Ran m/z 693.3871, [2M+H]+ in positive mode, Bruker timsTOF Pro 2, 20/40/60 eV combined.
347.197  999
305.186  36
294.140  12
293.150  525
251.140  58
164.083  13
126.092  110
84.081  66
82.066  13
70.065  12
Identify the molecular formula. C19H26N2O4
Translate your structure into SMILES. CC(=O)N1CCC(NC(=O)COc2ccc(OCC3CC3)cc2)CC1
